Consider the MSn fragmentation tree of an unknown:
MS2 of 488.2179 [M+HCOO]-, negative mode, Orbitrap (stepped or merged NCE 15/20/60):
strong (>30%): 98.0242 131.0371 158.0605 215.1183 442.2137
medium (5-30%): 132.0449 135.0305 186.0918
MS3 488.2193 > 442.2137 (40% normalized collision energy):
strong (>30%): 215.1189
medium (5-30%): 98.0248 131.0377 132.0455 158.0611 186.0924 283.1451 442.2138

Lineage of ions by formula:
C28H30N3O5- -(CH2O2)-> C27H28N3O3-
Which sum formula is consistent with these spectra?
C27H29N3O3
Q: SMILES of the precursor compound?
O=C(C1CC(=O)N(c2ccc3c(c2)CCC3)C1)N1CCC(C2C(=O)Nc3ccccc32)CC1
